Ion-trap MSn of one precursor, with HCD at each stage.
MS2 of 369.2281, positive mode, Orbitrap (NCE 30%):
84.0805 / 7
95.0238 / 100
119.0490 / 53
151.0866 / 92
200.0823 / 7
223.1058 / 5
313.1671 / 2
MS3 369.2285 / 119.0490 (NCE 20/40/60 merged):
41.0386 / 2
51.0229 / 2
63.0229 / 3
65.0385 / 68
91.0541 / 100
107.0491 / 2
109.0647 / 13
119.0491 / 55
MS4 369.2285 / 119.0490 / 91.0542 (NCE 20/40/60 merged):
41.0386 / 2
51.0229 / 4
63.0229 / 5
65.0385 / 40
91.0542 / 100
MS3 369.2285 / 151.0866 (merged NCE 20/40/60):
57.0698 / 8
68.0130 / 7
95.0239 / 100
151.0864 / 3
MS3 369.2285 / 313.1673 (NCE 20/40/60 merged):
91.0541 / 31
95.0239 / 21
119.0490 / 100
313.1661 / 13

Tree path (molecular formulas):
C21H29N4O2+, minus C13H22N4O gives C8H7O+, minus CO gives C7H7+
C21H29N4O2+, minus C13H18N2O gives C8H11N2O+
C21H29N4O2+, minus C4H8 gives C17H21N4O2+
{"adduct": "[M+H]+", "formula": "C21H28N4O2", "smiles": "Cc1ccccc1C(=O)NC1CCN(C(=O)c2cnn(C(C)(C)C)c2)CC1"}
